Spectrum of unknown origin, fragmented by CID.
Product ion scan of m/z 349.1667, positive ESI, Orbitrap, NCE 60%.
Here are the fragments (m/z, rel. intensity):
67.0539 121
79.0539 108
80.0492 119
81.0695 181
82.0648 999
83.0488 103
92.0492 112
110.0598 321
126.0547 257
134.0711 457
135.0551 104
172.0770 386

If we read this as [M+H]+, the neutral should be 349.1667 - 1.0073 = 348.1594 Da.
Searched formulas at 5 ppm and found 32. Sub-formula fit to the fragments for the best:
C17H21FN4O3 -1.0 ppm, 100%
C12H22ClFN8O +1.5 ppm, 100%
C10H18F2N10O2 +3.4 ppm, 100%
C12H24N6O4S +4.2 ppm, 100%
C14H22F2N4O4 -4.3 ppm, 100%
Coverage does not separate C17H21FN4O3 from C10H18F2N10O2; the formula is C17H21FN4O3 (-1.0 ppm, RDBE 9).
Going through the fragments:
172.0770 C8H11FNO2+, loss of C9H11N3O
134.0711 C7H8N3+, loss of C10H14FNO3
126.0547 C6H8NO2+, loss of C11H14FN3O
110.0598 C6H8NO+, loss of C11H14FN3O2
82.0648 C5H8N+, loss of C12H14FN3O3
Substructures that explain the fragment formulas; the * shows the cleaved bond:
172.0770 *C1CCN(C(=O)OCCF)CC1
126.0547 *OC(=O)N1CCC(*)CC1
110.0598 *C(=O)N1CCC(*)CC1
82.0648 *C1CCN(*)CC1
Output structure Cc1cccc(-c2noc(CC3CCN(C(=O)OCCF)CC3)n2)n1, formula C17H21FN4O3.
